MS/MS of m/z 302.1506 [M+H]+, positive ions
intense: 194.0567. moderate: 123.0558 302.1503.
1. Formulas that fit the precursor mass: C16H19N3O3 (+2.3 ppm), C11H25FNO5P (-7.0 ppm), C16H22ClF2N (+8.1 ppm), C13H23N3O3S (-8.9 ppm); 30 CHNOPSFCl formulas within 10 ppm
2. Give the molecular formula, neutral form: C16H19N3O3
3. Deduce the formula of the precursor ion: C16H20N3O3+
4. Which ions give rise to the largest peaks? 194.0567 C8H8N3O3+, 123.0558 C6H7N2O+
5. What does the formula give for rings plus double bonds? 9
6. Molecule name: N-[2-(cyclohex-1-en-1-yl)ethyl]-2-{2-oxo-2H,3H-[1,3]oxazolo[4,5-b]pyridin-3-yl}acetamide
7. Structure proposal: C1(CCNC(=O)Cn2c(=O)oc3cccnc32)=CCCCC1
8. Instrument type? Bruker timsTOF Pro 2
9. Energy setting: 20 eV
10. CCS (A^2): 170.0
